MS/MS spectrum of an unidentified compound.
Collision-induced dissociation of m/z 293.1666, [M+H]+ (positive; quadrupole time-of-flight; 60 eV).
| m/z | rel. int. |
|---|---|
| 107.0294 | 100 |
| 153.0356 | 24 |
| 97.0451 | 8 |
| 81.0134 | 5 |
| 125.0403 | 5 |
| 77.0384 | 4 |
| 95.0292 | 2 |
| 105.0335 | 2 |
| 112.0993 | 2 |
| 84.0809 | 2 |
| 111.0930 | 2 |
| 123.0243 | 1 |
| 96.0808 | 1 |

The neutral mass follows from [M+H]+ as 293.1666 - 1.0073 = 292.1593 Da.
Formula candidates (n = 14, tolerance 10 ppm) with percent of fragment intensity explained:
C9H21FN8S -0.2 ppm, 36%
C16H21FN2O2 +2.1 ppm, 100%
C11H22ClFN6 +5.0 ppm, 29%
C16H24N2OS -5.5 ppm, 30%
Fragment-based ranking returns C16H21FN2O2; error = +2.1 ppm, RDBE = 7.
Explained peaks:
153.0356 C8H6FO2+, loss of C8H16N2
125.0403 C7H6FO+, loss of C9H16N2O
107.0294 C7H4F+, loss of C9H18N2O2
97.0451 C6H6F+, loss of C10H16N2O2
77.0384 C6H5+, loss of C10H17FN2O2; phenyl
ID: O=C(c1ccc(CO)c(F)c1)N1CCC(N2CCCC2)C1  FORMULA: C16H21FN2O2
